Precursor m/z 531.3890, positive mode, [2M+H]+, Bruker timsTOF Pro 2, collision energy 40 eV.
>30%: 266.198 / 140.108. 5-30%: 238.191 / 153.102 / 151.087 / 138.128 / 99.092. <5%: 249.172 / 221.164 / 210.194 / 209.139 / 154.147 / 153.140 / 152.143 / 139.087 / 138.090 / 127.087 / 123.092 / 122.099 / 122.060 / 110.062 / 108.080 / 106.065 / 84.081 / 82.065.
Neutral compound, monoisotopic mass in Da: 265.1903
What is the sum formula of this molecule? C13H23N5O
Major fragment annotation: 266.198 C13H24N5O+; 151.087 C8H11N2O+; 127.087 C6H11N2O+; 123.092 C7H11N2+; 99.092 C5H11N2+
What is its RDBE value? 5
SMILES: C1CNC(C)CN1C(=O)c1cn(CCC(C)C)nn1
